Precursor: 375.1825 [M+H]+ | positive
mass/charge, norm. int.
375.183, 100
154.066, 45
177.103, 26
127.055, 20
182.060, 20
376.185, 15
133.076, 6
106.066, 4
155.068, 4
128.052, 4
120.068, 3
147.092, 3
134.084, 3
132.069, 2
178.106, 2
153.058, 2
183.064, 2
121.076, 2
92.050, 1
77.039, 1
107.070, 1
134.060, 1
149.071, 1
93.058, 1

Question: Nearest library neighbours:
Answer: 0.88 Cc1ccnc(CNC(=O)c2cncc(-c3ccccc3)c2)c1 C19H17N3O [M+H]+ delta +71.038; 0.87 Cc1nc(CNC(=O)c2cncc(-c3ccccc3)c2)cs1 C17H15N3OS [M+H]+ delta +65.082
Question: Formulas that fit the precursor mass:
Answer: C20H27N2O3P (-1.9 ppm), C22H22N4O2 (+2.5 ppm), C12H28FN4O6P (+5.8 ppm); 81 CHNOPSFCl formulas within 10 ppm
Question: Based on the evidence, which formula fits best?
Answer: C22H22N4O2
Question: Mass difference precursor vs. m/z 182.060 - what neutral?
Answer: C10H15N3O
Question: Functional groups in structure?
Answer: amide; benzene ring; pyridine; morpholine
Question: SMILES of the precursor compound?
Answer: O=C(NCc1cccc(N2CCOCC2)n1)c1cncc(-c2ccccc2)c1
Question: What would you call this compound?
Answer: N-{[6-(morpholin-4-yl)pyridin-2-yl]methyl}-5-phenylpyridine-3-carboxamide
Question: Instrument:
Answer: Bruker timsTOF Pro 2
Question: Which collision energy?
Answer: stepped 20/40/60 eV
Question: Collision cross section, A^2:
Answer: 197.8
